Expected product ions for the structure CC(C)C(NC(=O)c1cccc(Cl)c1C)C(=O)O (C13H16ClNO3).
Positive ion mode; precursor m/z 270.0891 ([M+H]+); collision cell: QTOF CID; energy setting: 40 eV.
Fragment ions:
125.0159 100
153.0113 71
89.0393 7
99.0003 4
Collision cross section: 160.3
